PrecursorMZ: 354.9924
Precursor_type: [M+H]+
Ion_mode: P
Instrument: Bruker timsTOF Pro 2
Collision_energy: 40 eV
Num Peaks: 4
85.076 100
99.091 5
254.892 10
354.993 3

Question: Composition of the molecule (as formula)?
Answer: C11H13BrF2N2O2S
Question: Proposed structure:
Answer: CC1CN(S(=O)(=O)c2cc(Br)c(F)cc2F)CCN1
